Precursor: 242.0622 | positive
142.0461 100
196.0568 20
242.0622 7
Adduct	[M+H]+
Formula	C11H9F2NO3
Smiles	O=C(O)C1CC(=O)N(c2ccc(F)cc2F)C1
Instrument	Orbitrap ID-X
Collision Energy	NCE 30%
